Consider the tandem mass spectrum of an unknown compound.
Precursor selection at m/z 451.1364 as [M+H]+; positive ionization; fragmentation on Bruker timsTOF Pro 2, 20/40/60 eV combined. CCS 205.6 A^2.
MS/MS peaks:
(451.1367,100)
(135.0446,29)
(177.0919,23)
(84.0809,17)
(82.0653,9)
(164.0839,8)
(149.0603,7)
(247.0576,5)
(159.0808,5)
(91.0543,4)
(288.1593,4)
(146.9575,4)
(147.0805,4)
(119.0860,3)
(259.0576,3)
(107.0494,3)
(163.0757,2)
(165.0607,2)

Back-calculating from [M+H]+, 451.1364 - 1.0073 yields a neutral mass of 450.1291 Da.
298 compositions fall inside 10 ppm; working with C21H26N2O5S2 (+1.8 ppm; RDBE 10).
What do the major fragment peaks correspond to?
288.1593 C17H22NO3+, loss of C4H5NO2S2
177.0919 C11H13O2+, loss of C10H14N2O3S2
164.0839 C10H12O2+, loss of C11H15N2O3S2
159.0808 C11H11O+, loss of C10H16N2O4S2
149.0603 C9H9O2+, loss of C12H18N2O3S2
135.0446 C8H7O2+, loss of C13H20N2O3S2
91.0543 C7H7+, loss of C14H20N2O5S2; benzyl/tropylium
84.0809 C5H10N+, loss of C16H17NO5S2; tetrahydropyridinium (piperidine type)
82.0653 C5H8N+, loss of C16H19NO5S2
Fragment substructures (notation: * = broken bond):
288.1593 *C1CCN(C(=O)COc2cccc3c2OC(C)(C)C3)CC1
177.0919 *COc1cccc2c1OC(C)(C)C2
164.0839 *Oc1cccc2c1OC(C)(C)C2
84.0809 *C1CCN(*)CC1
Taken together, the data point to CC1(C)Cc2cccc(OCC(=O)N3CCC(NS(=O)(=O)c4cccs4)CC3)c2O1 (C21H26N2O5S2).
